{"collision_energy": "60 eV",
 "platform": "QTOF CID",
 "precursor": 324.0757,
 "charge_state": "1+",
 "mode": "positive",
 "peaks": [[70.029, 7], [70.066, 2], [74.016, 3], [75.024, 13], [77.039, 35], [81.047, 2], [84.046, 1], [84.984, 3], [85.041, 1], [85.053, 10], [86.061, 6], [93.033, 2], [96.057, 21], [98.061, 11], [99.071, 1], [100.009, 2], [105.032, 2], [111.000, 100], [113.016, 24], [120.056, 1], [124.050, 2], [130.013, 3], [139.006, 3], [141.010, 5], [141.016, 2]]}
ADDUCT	[M+H]+
NEUTRAL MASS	323.0673
PRECURSOR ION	C14H15ClN3O4+
FRAGMENTS	113.016 C6H6Cl+, 111.000 C6H4Cl+, 96.057 C4H6N3+, 77.039 C6H5+, 75.024 C6H3+
FORMULA	C14H14ClN3O4
RDBE	9
GROUPS	amide, benzene ring, morpholine, aryl chloride
SMILES	O=C(COc1ccccc1Cl)N1CCOC(c2ncon2)C1
